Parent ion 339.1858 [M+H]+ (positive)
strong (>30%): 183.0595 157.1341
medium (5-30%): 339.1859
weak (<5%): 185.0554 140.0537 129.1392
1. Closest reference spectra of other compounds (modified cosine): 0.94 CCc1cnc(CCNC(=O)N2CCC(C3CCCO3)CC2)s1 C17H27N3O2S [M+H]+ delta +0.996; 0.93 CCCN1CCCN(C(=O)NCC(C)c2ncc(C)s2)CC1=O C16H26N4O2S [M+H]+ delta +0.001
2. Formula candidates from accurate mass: C16H26N4O2S (+2.6 ppm), C13H24F2N4O4 (+5.8 ppm), C9H23FN10OS (+7.2 ppm), C21H26N2S (-9.3 ppm); 36 CHNOPSFCl formulas within 10 ppm
3. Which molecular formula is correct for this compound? C16H26N4O2S
4. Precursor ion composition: C16H27N4O2S+
5. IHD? 6
6. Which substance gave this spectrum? N-[2-(2-ethyl-1,3-thiazol-4-yl)ethyl]-3-oxo-4-propyl-1,4-diazepane-1-carboxamide
7. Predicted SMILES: CCCN1CCCN(C(=O)NCCc2csc(CC)n2)CC1=O
8. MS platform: Bruker timsTOF Pro 2
9. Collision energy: 20 eV
10. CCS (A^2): 179.6
